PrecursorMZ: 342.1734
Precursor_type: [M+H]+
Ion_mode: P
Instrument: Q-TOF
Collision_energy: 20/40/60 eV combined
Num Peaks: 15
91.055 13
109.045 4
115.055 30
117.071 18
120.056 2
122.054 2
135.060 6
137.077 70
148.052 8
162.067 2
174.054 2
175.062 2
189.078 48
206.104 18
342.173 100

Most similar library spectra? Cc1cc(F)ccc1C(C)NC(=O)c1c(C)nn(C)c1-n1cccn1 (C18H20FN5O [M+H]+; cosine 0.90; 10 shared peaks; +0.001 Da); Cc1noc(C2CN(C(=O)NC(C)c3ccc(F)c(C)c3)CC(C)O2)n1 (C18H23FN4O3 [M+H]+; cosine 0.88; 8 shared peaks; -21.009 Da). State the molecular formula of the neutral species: C18H20FN5O. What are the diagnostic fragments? 109.045 = fluorobenzyl. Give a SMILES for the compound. Cc1cc(F)ccc1C(C)NC(=O)c1cn(C)nc1-c1cnn(C)c1.
